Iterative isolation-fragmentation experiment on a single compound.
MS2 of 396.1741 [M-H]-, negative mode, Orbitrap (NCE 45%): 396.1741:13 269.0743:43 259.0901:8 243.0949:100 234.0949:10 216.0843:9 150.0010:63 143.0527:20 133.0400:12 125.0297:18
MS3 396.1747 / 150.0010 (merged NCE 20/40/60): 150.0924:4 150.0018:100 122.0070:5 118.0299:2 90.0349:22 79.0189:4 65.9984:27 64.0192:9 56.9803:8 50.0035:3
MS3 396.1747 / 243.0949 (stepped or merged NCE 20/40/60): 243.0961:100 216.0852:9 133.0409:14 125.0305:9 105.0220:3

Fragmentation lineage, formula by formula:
C22H26N3O2S-, minus C15H22N2O gives C7H4NOS-
C22H26N3O2S-, minus C8H11NO2 gives C14H15N2S-
Formula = C22H27N3O2S
Smiles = C1Cc2c(sc(NC(=O)C3CCCCC3)c2C(N)=O)CN1Cc1ccccc1
